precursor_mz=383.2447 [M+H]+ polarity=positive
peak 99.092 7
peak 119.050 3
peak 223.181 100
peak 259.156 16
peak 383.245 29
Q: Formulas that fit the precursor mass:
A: C14H32ClFN8O (+0.7 ppm), C22H30N4O2 (+1.4 ppm), C20H35N2O3P (-2.9 ppm), C12H34N10S2 (-9.2 ppm); 42 CHNOPSFCl formulas within 10 ppm
Q: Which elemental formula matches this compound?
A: C22H30N4O2
Q: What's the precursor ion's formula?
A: C22H31N4O2+
Q: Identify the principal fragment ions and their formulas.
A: 259.156 C14H19N4O+, 223.181 C13H23N2O+, 99.092 C5H11N2+
Q: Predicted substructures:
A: amide, tertiary amine, benzene ring, piperazine
Q: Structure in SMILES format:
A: Cc1ccccc1-c1nc(CN2CCN(C(=O)CCC3CCCC3)CC2)no1
Q: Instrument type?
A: Bruker timsTOF Pro 2
Q: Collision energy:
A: 20 eV
Q: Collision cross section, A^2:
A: 209.7
